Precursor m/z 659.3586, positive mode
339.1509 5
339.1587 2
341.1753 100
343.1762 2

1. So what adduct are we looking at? [2M+Na]+
2. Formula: C17H23FN4O
3. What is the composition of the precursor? C34H46F2N8NaO2+
4. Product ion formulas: 341.1753 C17H23FN4NaO+
5. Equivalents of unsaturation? 8
6. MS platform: Bruker timsTOF Pro 2
7. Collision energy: 20 eV
8. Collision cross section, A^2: 250.7
